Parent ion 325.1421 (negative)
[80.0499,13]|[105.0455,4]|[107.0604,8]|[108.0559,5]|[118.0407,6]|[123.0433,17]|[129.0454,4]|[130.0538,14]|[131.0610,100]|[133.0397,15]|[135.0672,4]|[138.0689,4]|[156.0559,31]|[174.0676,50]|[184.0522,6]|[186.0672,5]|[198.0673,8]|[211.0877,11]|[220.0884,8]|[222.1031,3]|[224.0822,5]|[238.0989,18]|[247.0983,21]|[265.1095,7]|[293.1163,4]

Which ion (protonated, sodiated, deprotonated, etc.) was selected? [M-H]-. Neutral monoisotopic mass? 326.1491. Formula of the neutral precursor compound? C16H18N6O2. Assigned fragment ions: 238.0989 C14H12N3O-; 174.0676 C9H8N3O-; 156.0559 C9H6N3-; 133.0397 C7H5N2O-; 131.0610 C8H7N2-. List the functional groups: amide, methoxy, benzene ring, pyrrolidine, pyrazole. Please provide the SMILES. COC1CN(C(=O)c2cc(C)cc3c[nH]nc23)CC1c1c[nH]nn1. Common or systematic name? 7-[(3S,4S)-3-methoxy-4-(1H-1,2,3-triazol-4-yl)pyrrolidine-1-carbonyl]-5-methyl-2H-indazole. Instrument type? Bruker timsTOF Pro 2. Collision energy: 40 eV. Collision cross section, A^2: 190.4.
